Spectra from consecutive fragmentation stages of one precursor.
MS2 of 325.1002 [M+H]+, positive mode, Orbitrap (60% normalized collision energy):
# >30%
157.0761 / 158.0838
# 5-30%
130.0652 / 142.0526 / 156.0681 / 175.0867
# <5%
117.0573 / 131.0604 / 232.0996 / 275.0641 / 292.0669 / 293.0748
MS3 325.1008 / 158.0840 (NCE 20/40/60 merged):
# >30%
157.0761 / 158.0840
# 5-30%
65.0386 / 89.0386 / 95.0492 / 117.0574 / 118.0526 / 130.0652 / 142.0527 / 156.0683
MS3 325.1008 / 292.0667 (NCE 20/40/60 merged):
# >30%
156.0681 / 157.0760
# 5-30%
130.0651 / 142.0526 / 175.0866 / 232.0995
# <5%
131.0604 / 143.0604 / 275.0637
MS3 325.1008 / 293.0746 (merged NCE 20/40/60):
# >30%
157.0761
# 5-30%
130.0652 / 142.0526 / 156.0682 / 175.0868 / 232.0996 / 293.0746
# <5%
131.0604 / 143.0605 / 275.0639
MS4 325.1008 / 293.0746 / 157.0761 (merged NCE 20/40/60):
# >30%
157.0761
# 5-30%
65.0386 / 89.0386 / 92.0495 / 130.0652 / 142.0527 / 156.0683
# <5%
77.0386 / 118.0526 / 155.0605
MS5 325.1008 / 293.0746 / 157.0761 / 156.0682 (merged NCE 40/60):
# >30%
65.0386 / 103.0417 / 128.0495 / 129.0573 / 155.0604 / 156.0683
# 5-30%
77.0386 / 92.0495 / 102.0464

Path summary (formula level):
C18H17N2O2S+, minus C8H7O2S gives C10H10N2+
C18H17N2O2S+, minus CH5O gives C17H12N2OS+
C18H17N2O2S+, minus CH4O gives C17H13N2OS+, minus C7H4OS gives C10H9N2+, minus H gives C10H8N2+
formula: C18H16N2O2S
smiles: COC(=O)c1ccccc1SCc1nc2ccccc2nc1C
